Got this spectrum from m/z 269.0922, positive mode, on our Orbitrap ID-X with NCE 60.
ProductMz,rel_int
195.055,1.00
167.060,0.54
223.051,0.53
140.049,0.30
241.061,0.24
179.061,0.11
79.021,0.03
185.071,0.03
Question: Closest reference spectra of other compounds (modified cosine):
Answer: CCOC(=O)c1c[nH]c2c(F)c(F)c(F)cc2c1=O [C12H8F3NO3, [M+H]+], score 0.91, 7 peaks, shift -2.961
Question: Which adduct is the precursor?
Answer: [M+H]+
Question: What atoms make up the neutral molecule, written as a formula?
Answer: C15H12N2O3
Question: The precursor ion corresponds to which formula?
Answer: C15H13N2O3+
Question: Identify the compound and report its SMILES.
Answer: CCOC(=O)c1c[nH]c2c(ccc3cccnc32)c1=O
